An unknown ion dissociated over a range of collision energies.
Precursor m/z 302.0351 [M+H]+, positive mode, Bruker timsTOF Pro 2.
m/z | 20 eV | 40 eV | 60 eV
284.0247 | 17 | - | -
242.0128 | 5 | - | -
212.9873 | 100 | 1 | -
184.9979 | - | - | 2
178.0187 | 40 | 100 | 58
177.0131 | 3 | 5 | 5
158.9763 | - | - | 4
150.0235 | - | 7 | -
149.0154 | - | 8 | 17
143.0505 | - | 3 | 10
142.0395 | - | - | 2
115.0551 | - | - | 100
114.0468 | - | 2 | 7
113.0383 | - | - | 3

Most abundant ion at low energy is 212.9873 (C10H7Cl2O+); at high energy it is 115.0551 (C9H7+).
Fragments	284.0247 C13H12Cl2NO2+, 212.9873 C10H7Cl2O+, 149.0154 C9H6Cl+, 143.0505 C10H7O+, 115.0551 C9H7+
Formula	C13H13Cl2NO3
Smiles	O=C(O)CCNC(=O)C1CC1c1ccc(Cl)cc1Cl
